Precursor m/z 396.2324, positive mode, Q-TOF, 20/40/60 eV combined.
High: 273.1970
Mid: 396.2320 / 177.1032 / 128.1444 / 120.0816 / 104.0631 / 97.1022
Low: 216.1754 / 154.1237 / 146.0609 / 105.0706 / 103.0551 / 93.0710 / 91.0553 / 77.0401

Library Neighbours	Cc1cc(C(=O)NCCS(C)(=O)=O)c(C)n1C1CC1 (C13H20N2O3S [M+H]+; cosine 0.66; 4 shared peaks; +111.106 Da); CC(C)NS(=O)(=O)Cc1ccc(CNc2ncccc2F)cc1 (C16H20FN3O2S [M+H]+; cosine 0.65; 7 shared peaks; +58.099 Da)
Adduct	[M+H]+
Candidate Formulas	C20H33N3O3S (+2.2 ppm), C18H35F2N3S2 (+2.7 ppm), C18H35FNO5P (+3.6 ppm), C20H33F4NS (-4.7 ppm), C21H34NO4P (+6.5 ppm); 47 CHNOPSFCl formulas within 10 ppm
Formula	C20H33N3O3S
Smiles	N(C(C)C)S(=O)(=O)Cc1ccc(CNC(=O)N(C)C2CCC(C)CC2)cc1
